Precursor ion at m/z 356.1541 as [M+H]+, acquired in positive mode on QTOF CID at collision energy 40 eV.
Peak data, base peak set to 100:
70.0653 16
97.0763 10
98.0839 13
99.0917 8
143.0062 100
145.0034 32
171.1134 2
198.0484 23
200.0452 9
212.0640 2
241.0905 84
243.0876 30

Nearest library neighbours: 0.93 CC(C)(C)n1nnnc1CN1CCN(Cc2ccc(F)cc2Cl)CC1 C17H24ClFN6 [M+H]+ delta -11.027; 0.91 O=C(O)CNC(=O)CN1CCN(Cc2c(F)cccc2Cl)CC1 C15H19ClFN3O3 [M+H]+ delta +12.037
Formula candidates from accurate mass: C14H26FNO6S (+0.9 ppm), C17H23ClFN3O2 (+1.5 ppm), C10H19F6N5O2 (+7.1 ppm), C13H27FN3O3PS (-7.5 ppm), C16H31Cl2NOS (-9.9 ppm); 57 CHNOPSFCl formulas within 10 ppm
What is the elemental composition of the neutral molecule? C17H23ClFN3O2
Q: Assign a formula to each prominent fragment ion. 241.0905 C12H15ClFN2+, 198.0484 C10H10ClFN+, 143.0062 C7H5ClF+, 98.0839 C5H10N2+, 70.0653 C4H8N+
Which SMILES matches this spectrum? O=C(CN1CCN(Cc2ccc(F)cc2Cl)CC1)N1CCOCC1
